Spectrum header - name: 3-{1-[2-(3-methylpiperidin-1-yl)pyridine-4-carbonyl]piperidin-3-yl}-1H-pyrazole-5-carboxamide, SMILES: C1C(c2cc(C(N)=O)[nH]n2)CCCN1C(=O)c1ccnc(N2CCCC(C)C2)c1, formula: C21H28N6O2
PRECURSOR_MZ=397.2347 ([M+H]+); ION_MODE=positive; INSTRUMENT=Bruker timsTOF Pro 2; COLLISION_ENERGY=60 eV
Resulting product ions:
98.098 17 C6H12N+
145.077 18 C9H9N2+
146.096 42 C10H12N+
148.113 100
158.089 15
173.108 43 C11H13N2+
175.124 47 C11H15N2+
Ion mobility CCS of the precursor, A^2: 193.1
